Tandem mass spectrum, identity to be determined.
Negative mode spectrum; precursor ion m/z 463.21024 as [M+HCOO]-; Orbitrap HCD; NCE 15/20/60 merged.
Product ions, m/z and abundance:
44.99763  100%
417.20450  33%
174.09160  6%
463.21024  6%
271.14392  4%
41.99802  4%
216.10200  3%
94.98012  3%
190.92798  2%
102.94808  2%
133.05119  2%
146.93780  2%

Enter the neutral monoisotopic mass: 418.2117
Formula, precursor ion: C24H27N6O4-
Note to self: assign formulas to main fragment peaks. 417.20450 C23H25N6O2-, 271.14392 C16H19N2O2-, 216.10200 C13H14NO2-, 174.09160 C11H12NO-, 41.99802 CNO-
Deduce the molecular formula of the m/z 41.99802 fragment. CNO-
Neutral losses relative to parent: CH2O2 (formic acid from the adduct) to 417.20450
Structurally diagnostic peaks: 41.99802 = cyanate
Formula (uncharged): C23H26N6O2
Ring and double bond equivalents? 14
Anyone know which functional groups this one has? amide, lactam, aniline nitrogen, benzene ring, pyridine, piperidine
Any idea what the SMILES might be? Cc1ccc(C(=O)NC2CCN(c3nnc4ccccn34)CC2)cc1N1CCCC1=O
Compound: 4-METHYL-3-(2-OXOPYRROLIDIN-1-YL)-N-(1-{[1,2,4]TRIAZOLO[4,3-A]PYRIDIN-3-YL}PIPERIDIN-4-YL)BENZAMIDE
